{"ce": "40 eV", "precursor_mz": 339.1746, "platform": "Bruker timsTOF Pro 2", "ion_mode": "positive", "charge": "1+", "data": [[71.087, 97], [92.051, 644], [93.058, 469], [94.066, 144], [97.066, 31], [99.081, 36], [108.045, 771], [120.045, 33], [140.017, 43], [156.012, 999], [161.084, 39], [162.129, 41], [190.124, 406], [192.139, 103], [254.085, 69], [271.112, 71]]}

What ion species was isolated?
[M+H]+
What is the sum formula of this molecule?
C17H26N2O3S
Suggested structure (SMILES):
CCC(CC)C(=O)Nc1ccc(S(=O)(=O)NC2CCCC2)cc1
What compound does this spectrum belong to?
N-[4-(cyclopentylsulfamoyl)phenyl]-2-ethylbutanamide
